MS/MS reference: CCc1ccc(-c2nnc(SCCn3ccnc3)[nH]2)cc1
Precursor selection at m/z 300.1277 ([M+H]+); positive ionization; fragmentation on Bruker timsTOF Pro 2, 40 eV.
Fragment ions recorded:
117.0576 | 5; 131.0736 | 7; 132.0812 | 77; 145.0762 | 4; 173.1082 | 17; 174.1060 | 7; 176.0534 | 5; 204.0597 | 11 (C10H10N3S+); 206.0756 | 4 (C10H12N3S+); 217.0673 | 14 (C11H11N3S+); 232.0911 | 100 (C12H14N3S+); 234.0876 | 7
Collision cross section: 176.5
